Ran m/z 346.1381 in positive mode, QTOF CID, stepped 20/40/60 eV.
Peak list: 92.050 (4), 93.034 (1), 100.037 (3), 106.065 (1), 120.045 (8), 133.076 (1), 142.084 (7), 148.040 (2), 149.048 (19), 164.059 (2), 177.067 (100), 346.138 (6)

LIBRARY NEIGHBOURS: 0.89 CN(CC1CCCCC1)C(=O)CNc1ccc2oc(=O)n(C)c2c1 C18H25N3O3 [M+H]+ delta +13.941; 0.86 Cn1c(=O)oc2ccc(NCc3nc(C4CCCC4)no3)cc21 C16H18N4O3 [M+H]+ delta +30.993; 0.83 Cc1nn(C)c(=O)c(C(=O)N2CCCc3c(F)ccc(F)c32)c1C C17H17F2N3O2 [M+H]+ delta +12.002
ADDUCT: [M+H]+
FORMULA: C15H18F3N3O3
RDBE: 7
SMILES: CC(C)N(CC(F)(F)F)C(=O)CNc1ccc2oc(=O)n(C)c2c1
